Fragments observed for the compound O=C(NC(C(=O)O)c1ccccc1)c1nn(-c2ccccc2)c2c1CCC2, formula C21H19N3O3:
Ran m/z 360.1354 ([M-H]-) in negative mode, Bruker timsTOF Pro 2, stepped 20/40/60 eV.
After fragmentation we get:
pk 92.052 5, pk 116.052 6, pk 158.050 5, pk 181.076 3, pk 183.092 100, pk 224.095 5, pk 273.139 14, pk 316.146 54
CCS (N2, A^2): 212.5
